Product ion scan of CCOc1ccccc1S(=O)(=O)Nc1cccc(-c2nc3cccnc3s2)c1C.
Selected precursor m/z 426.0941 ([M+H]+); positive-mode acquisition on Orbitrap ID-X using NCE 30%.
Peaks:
<pre>
141.000 44 <C6H5O2S+>
142.086 3
240.059 17 <C13H10N3S+>
241.067 100
256.054 3
304.021 12 <C13H10N3O2S2+>
426.094 10 <C21H20N3O3S2+>
</pre>
